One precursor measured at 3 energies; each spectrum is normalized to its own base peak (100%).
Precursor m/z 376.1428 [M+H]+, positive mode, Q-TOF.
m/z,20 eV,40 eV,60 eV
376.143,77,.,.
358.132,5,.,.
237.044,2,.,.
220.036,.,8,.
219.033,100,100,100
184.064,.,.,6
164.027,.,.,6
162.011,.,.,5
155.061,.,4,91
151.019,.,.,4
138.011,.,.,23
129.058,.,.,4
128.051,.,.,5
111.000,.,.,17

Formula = C19H22ClN3O3
Smiles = Clc1ccccc1-n1cc(C)c(C(=O)N2CCCC(CCC(=O)O)C2)n1
Name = 3-{1-[1-(2-chlorophenyl)-4-methyl-1H-pyrazole-3-carbonyl]piperidin-3-yl}propanoic acid
